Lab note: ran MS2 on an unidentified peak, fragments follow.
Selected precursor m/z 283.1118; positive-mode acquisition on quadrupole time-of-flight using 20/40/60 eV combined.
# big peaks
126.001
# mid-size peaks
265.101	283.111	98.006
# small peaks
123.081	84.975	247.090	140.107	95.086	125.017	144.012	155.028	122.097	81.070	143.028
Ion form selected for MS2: [M+H]+
What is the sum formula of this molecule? C13H18N2O3S
Q: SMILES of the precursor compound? Cc1nc(C(=O)N2CCCCC2CCC(=O)O)cs1
Annotated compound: 3-[1-(2-methyl-1,3-thiazole-4-carbonyl)piperidin-2-yl]propanoic acid
